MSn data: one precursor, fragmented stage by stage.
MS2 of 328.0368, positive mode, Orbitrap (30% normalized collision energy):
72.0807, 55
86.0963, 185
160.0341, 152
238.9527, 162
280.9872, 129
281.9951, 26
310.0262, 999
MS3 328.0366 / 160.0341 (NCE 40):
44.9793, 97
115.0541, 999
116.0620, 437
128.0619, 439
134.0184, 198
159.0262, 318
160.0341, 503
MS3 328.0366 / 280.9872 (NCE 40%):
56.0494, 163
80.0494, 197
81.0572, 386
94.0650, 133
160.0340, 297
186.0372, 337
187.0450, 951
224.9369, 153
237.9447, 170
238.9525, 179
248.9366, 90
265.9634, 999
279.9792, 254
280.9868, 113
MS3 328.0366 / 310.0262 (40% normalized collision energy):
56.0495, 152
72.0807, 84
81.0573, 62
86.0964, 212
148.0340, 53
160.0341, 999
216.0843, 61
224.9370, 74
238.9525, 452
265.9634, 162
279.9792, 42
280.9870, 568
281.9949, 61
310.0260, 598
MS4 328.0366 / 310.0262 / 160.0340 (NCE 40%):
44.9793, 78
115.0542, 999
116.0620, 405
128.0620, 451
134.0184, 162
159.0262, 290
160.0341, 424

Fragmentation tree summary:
C14H19BrNOS+, minus C4H11BrNO gives C10H8S+
C14H19BrNOS+, minus C2H7O gives C12H12BrNS+
C14H19BrNOS+, minus H2O gives C14H17BrNS+, minus C4H9BrN gives C10H8S+
Adduct: [M+H]+
Formula: C14H18BrNOS
Smiles: CCN(CC)CC(O)c1cc2cc(Br)ccc2s1
